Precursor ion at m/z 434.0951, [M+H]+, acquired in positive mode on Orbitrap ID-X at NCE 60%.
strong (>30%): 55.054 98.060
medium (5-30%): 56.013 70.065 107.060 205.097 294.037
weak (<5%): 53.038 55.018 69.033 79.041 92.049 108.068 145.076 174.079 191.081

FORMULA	C18H19N5O4S2
NAME	2-METHYL-N-[(PYRIDIN-3-YL)METHYL]-5-[5-(PYRROLIDINE-1-CARBONYL)-1,3,4-OXADIAZOL-2-YL]THIOPHENE-3-SULFONAMIDE
SMILES	Cc1sc(-c2nnc(C(=O)N3CCCC3)o2)cc1S(=O)(=O)NCc1cccnc1
